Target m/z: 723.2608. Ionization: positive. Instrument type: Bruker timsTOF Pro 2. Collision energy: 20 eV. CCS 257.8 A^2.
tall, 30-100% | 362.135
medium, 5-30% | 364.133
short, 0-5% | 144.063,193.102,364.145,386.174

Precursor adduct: [2M+H]+
MolecularFormula: C15H21F2N3O3S
Which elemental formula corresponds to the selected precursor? C30H43F4N6O6S2+
What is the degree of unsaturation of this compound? 6
Can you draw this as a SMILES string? CCS(=O)(=O)N1CCC(NC(=O)NCc2ccc(F)cc2F)CC1
